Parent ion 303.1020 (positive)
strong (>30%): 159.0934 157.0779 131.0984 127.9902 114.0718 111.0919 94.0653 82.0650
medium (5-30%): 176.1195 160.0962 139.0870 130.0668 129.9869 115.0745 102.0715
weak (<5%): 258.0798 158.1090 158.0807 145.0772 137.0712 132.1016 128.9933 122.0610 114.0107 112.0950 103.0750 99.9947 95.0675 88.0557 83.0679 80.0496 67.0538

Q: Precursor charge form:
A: [M+H]+
Q: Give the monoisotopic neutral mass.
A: 302.0946
Q: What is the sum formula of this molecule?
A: C12H16ClFN4O2
Q: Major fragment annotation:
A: 131.0984 C6H12FN2+, 114.0718 C6H9FN+, 94.0653 C6H8N+
Q: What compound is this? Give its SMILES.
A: NC(=O)CN1CC(F)CC1CNC(=O)c1cc(Cl)c[nH]1
Q: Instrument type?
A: Bruker timsTOF Pro 2
Q: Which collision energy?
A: 40 eV
Q: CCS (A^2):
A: 167.4
